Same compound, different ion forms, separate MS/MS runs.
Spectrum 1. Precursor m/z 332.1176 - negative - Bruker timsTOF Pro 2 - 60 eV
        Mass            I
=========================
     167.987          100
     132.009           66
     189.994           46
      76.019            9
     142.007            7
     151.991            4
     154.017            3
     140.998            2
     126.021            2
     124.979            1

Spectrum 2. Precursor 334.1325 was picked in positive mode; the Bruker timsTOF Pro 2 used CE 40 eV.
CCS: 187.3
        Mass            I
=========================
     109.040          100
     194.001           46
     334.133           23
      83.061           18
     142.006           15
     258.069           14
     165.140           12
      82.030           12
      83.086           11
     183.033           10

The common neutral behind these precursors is 333.1249 from 332.1176 as [M-H]-; 333.1252 from 334.1325 as [M+H]+.
{"formula": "C17H20ClN3O2", "fragments": "from the [M+H]+ precursor, 165.140 C10H17N2+, 142.006 C6H5ClNO+, 109.040 C5H5N2O+, 83.086 C6H11+, 83.061 C4H7N2+", "smiles": "Clc1ccc(NC(=O)c2cn(C)nc2C2CCCCC2)c(O)c1"}
